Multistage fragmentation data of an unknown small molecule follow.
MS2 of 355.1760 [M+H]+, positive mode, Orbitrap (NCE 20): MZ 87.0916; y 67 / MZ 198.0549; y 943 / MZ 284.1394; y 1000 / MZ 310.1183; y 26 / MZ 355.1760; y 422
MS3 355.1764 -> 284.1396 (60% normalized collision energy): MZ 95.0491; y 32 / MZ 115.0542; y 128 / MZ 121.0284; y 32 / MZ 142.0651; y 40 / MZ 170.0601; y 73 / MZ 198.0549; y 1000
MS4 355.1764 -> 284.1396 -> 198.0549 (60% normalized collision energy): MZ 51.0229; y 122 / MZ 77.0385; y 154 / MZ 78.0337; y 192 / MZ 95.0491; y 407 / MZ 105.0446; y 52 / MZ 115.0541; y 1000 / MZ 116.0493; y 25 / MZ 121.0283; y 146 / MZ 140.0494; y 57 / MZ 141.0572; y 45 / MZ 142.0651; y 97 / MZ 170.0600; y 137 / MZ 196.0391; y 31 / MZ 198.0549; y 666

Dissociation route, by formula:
C19H23N4O3+ -(C3H5NO)-> C16H18N3O2+ -(C4H10N2)-> C12H8NO2+
{"formula": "C19H22N4O3", "smiles": "CCNC(=O)N1CCN(C(=O)c2cnccc2Oc2ccccc2)CC1"}
